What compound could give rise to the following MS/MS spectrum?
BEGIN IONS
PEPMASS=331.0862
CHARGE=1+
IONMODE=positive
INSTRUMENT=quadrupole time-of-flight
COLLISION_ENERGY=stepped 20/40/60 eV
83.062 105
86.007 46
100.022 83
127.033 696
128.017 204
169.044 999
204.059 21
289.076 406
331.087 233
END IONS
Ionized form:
[M+H]+
Which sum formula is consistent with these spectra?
C15H14N4O3S
Write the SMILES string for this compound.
CC(=O)N(C)c1nc(Cn2c(-c3ccccc3)noc2=O)cs1
